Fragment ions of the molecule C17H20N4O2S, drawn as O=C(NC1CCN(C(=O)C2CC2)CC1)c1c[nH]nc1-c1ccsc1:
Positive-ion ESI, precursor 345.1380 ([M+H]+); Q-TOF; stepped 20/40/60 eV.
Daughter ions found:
mz_values = [122.0064,150.0013,152.1074,169.1341,177.0123,345.1391];
intensity_values = [6,15,2,4,100,9];
ion = ["","","C9H14NO+","C9H17N2O+","C8H5N2OS+","C17H21N4O2S+"]
